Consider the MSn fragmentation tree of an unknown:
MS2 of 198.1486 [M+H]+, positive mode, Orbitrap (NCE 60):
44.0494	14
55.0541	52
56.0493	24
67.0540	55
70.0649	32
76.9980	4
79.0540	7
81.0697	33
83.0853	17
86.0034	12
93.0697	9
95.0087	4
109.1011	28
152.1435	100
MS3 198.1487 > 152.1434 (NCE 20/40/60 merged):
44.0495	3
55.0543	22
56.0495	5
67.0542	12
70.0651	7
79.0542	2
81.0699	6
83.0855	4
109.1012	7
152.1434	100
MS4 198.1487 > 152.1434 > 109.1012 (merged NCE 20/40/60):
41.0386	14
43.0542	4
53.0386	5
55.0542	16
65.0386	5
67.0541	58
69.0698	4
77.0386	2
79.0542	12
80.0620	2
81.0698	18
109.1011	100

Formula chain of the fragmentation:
C11H20NO2+ -(CH2O2)-> C10H18N+ -(C2H5N)-> C8H13+
Q: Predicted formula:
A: C11H19NO2
Q: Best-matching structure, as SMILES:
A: C1CCC(C2CNC(C(=O)O)C2)CC1
Q: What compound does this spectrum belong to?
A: trans-4-Cyclohexyl-L-proline
